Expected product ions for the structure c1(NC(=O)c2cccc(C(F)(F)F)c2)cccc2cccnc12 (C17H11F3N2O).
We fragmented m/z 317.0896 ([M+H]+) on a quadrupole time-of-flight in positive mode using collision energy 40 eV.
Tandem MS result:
128.050:16 145.027:49[C7H4F3+] 173.022:100[C8H4F3O+] 299.079:87[C17H10F3N2+]
